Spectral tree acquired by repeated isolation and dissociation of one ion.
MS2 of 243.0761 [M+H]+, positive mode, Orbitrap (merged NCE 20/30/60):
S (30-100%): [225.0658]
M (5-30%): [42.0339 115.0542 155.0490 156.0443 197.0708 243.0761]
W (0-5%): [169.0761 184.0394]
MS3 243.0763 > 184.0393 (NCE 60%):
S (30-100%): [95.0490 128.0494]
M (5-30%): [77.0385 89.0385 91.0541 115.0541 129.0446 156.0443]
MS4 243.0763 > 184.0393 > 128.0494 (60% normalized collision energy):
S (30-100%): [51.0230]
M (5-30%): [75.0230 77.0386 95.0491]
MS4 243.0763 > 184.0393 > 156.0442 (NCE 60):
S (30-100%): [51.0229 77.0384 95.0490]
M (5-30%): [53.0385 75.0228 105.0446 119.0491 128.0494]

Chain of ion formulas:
C13H11N2O3+ -(C2H5NO)-> C11H6NO2+ -(C2O2)-> C9H6N+
C13H11N2O3+ -(C2H5NO)-> C11H6NO2+ -(CO)-> C10H6NO+
- Neutral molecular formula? C13H10N2O3
- What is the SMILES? Cn1cc(C(=O)O)c(-c2coc3ccccc23)n1
- What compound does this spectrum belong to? 3-(1-benzofuran-3-yl)-1-methyl-1H-pyrazole-4-carboxylic acid
